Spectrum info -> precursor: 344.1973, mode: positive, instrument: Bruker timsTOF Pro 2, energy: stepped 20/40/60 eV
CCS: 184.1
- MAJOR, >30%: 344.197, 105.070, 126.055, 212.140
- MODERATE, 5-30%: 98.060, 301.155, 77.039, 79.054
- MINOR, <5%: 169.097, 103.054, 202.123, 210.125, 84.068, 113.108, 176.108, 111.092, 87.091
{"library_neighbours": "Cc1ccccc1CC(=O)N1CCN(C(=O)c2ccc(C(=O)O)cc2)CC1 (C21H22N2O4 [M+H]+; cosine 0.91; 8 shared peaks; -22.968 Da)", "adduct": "[M+H]+", "formula": "C19H25N3O3", "diagnostic_ions": "77.039 = phenyl", "smiles": "Cc1ccccc1CC(=O)N1CCN(CCN2C(=O)CCC2=O)CC1", "name": "1-(2-{4-[2-(2-methylphenyl)acetyl]piperazin-1-yl}ethyl)pyrrolidine-2,5-dione"}
